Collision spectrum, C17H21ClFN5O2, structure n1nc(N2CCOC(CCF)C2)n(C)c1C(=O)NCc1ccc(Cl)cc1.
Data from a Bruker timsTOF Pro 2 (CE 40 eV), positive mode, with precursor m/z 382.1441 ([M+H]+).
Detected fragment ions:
BEGIN PEAKS
83.0599   6.5
125.0156   57.8 [C7H6Cl+]
125.0826   79.2 [C5H9N4+]
143.0925   4.1
151.0990   3.6
159.0933   11.9
171.1045   9.3 [C7H12FN4+]
173.1087   5.5
195.1240   6.0 [C9H15N4O+]
215.1308   52.2
278.0808   5.7 [C12H13ClN5O+]
292.0964   45.9 [C13H15ClN5O+]
304.0954   5.2 [C14H15ClN5O+]
310.1077   4.3 [C13H17ClN5O2+]
338.1182   6.1 [C15H18ClFN5O+]
362.1387   8.4 [C17H21ClN5O2+]
382.1449   100.0 [C17H22ClFN5O2+]
END PEAKS
Ion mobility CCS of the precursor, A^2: 197.0
